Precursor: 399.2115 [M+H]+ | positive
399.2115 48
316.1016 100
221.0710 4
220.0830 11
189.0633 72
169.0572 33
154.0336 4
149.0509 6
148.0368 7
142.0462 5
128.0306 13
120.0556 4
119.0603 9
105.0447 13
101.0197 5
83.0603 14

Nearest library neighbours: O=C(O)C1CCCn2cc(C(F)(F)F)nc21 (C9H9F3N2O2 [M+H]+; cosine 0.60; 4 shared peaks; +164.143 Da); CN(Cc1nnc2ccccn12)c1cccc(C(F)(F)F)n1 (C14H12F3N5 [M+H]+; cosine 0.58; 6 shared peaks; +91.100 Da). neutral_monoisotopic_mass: 398.2042. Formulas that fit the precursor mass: C18H25F3N6O (+0.1 ppm), C22H35ClO2S (-1.0 ppm), C12H27FN8O6 (+1.2 ppm), C19H33ClF2O4 (+1.7 ppm), C16H30N8S2 (+1.9 ppm); 40 CHNOPSFCl formulas within 5 ppm. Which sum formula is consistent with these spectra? C18H25F3N6O. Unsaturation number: 8. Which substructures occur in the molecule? amide; pyrazole; trifluoromethyl. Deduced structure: CCCN(CCC)C(=O)c1cc2n(n1)C(C(F)(F)F)CC(c1cnn(C)c1)N2. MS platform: Orbitrap ID-X, MSn scans merged into one pseudo-MS2. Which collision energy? NCE 20/30/40/45/60 merged.
